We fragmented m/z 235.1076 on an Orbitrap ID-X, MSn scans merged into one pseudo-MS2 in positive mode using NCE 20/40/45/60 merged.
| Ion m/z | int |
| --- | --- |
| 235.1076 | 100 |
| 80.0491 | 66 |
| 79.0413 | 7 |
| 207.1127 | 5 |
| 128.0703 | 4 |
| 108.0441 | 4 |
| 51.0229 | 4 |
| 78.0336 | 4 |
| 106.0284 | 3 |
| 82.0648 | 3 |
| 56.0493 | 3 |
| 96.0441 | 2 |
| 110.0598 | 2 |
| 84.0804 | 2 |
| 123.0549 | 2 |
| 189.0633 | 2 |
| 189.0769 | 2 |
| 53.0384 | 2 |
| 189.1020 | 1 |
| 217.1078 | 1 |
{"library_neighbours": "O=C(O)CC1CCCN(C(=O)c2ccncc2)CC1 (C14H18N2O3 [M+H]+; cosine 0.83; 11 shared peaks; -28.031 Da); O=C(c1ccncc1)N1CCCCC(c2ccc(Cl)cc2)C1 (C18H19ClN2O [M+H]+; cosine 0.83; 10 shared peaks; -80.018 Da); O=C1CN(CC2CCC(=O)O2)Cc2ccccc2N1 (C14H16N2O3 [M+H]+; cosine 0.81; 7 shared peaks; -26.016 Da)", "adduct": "[M+H]+", "neutral_mass": "234.1004", "formula": "C12H14N2O3", "smiles": "C1(C(=O)O)CCCN(C(=O)c2ccncc2)C1", "name": "1-Isonicotinoyl-3-piperidinecarboxylic acid"}
